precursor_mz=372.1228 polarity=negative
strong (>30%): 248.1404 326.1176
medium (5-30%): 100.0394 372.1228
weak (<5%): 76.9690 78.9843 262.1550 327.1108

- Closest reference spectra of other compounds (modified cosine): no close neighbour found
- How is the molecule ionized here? [M+HCOO]-
- What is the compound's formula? C14H21N3O4S
- Peak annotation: 326.1176 C14H20N3O4S-, 248.1404 C13H18N3O2-, 100.0394 C4H6NO2-
- Functional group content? aniline nitrogen; sulfonamide; urea; benzene ring
- Any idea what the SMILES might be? CN(c1cccc(CNC(=O)NC2(C)COC2)c1)S(C)(=O)=O
- Instrument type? Bruker timsTOF Pro 2
- Collision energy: 20 eV
- Collision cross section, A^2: 195.2
